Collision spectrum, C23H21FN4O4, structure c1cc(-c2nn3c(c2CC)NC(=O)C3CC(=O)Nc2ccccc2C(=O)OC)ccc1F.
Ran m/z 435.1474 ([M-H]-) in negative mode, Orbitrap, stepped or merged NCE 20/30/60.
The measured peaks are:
mz,intensity
435.146,41
284.083,77
230.072,41
214.078,52
204.093,999
203.049,29
189.070,22
